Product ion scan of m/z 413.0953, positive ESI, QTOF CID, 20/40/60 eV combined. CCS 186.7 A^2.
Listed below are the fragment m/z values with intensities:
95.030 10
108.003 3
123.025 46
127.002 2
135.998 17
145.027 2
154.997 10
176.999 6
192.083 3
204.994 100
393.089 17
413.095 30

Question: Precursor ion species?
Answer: [M+H]+
Question: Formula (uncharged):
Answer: C19H16F4N2O2S
Question: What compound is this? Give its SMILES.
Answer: O=C(c1ccccc1F)N1CCN(C(=O)c2ccccc2SC(F)(F)F)CC1
Question: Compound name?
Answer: 1-(2-fluorobenzoyl)-4-{2-[(trifluoromethyl)sulfanyl]benzoyl}piperazine
